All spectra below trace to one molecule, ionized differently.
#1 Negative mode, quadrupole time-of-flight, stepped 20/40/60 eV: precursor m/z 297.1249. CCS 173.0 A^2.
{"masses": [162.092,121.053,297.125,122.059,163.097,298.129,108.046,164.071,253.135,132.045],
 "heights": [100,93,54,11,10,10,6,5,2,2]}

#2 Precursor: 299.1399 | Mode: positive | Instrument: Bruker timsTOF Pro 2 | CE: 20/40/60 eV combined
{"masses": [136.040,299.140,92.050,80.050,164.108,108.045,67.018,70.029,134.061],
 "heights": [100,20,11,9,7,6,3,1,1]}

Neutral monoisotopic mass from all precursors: 298.1322 from 297.1249 as [M-H]-, 298.1326 from 299.1399 as [M+H]+.
Write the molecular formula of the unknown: C17H18N2O3
Formula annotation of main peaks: from the [M-H]- precursor, 164.071 C9H10NO2-; 162.092 C10H12NO-; 121.053 C7H7NO-; 108.046 C6H6NO-
Give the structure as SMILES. Cc1ccc2c(c1)N(C(=O)c1c[nH]c(C)cc1=O)CC(C)O2
